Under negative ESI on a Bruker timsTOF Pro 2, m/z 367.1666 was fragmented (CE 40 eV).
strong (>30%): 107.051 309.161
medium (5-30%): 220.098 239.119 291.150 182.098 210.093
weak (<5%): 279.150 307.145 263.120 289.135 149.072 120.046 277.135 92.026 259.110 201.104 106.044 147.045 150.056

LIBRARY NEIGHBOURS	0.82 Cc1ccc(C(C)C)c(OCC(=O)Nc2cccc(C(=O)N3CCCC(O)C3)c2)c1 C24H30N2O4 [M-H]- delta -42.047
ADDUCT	[M-H]-
FORMULA	C21H24N2O4
FRAGMENTS	309.161 C19H21N2O2-, 239.119 C15H15N2O-, 107.051 C7H7O-
SMILES	C1CCC(O)CN1C(=O)c1cccc(NC(=O)COc2cccc(C)c2)c1
